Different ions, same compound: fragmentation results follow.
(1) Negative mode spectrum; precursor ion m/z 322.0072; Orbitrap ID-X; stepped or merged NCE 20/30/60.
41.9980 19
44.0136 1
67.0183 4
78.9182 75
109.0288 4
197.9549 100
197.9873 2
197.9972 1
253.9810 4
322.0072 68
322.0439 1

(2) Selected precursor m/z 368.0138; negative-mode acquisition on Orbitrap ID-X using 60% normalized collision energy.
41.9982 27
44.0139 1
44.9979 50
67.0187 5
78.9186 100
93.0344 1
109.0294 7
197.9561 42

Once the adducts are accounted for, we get 323.0145 from 322.0072 as [M-H]-, 323.0156 from 368.0138 as [M+HCOO]-.
Question: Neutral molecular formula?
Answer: C14H14BrNO3
Question: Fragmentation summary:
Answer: from the [M-H]- precursor, 253.9810 C10H9BrNO2-; 197.9549 C7H5BrNO-; 78.9182 Br-; 67.0183 C4H3O-; 41.9980 CNO-
Question: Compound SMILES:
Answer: O=C(NCCC(O)c1ccoc1)c1cccc(Br)c1
